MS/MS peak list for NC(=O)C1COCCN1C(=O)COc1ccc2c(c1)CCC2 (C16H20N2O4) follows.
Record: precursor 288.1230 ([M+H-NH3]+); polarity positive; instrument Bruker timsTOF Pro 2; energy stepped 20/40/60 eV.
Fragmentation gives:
MEDIUM, 5-30%: 98.0602 [C5H8NO+] 86.0602 [C4H8NO+]. STRONG, 30-100%: 260.1286 [C15H18NO3+] 147.0808 [C10H11O+] 127.0628 [C6H9NO2+] 117.0700 [C9H9+] 115.0546 [C9H7+] 91.0546 [C7H7+].
Collision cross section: 166.0
